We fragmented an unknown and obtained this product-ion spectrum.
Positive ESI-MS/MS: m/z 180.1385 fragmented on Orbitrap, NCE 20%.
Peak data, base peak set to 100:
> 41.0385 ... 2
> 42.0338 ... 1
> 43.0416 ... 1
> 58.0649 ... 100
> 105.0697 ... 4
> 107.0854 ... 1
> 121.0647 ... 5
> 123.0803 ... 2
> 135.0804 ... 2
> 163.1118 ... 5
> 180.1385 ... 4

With [M+H]+ as the ion type, we get M = 180.1385 - 1.0073 = 179.1312.
If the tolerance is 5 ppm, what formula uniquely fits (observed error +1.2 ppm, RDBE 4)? C11H17NO
Can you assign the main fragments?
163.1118 C11H15O+, loss of ammonia (H3N)
121.0647 C8H9O+, loss of C3H9N
105.0697 C8H9+, loss of C3H9NO
58.0649 C3H8N+, loss of C8H10O
The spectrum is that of Mexiletine, C11H17NO, SMILES Cc1cccc(C)c1OCC(C)N.
